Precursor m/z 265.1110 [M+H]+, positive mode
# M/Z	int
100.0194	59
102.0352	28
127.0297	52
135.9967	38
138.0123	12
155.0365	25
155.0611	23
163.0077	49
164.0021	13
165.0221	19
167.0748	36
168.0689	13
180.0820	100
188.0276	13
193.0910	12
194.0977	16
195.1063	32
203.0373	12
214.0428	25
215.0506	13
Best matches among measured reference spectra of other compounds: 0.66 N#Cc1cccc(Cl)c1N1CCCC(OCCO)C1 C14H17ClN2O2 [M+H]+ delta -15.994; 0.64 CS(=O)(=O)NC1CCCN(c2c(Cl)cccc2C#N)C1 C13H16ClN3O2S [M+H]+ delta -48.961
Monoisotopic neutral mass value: 264.1029
Proposed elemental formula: C14H17ClN2O
What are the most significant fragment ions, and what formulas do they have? 167.0748 C12H9N+; 163.0077 C8H4ClN2+; 135.9967 C7H3ClN+; 127.0297 C8H3N2+; 100.0194 C7H2N+
Which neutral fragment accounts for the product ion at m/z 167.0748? C2H9ClNO
Key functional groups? alcohol; aniline nitrogen; nitrile; benzene ring; piperidine; aryl chloride
Annotated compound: 3-chloro-2-[4-(1-hydroxyethyl)piperidin-1-yl]benzonitrile
Identify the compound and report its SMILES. C1CC(C(C)O)CCN1c1c(Cl)cccc1C#N
Instrument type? Bruker timsTOF Pro 2
CE: 60 eV
